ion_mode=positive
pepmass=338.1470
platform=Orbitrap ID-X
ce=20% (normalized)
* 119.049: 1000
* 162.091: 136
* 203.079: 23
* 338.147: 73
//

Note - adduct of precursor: [M+H]+. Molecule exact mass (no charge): 337.1402. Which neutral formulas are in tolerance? C15H23N5S2 (+0.7 ppm), C17H18F3N3O (-1.4 ppm), C12H24N3O6P (-1.6 ppm); 22 CHNOPSFCl formulas within 5 ppm. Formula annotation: C17H18F3N3O. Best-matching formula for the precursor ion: C17H19F3N3O+. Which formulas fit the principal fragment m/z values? 162.091 C10H12NO+, 119.049 C8H7O+. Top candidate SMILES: Cc1ccccc1C(=O)NCCn1nc(C(F)(F)F)cc1C1CC1.
